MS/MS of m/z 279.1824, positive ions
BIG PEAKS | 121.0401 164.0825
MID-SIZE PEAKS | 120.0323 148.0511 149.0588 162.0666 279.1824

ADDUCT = [M+H]+
FORMULA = C14H22N4O2
SMILES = n1cc(NC(=O)N2CC(C)OC(C)C2)ccc1N(C)C
INSTRUMENT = Bruker timsTOF Pro 2
COLLISION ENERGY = stepped 20/40/60 eV
CCS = 173.6
